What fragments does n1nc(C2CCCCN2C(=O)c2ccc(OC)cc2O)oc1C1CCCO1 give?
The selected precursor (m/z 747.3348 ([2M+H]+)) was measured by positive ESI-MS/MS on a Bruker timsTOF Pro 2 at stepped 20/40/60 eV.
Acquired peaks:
84.082 (int. 22) [C5H10N+]  151.040 (int. 42) [C8H7O3+]  224.140 (int. 29) [C11H18N3O2+]  234.113 (int. 4) [C13H16NO3+]  374.171 (int. 100) [C19H24N3O5+]
Collision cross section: 266.9
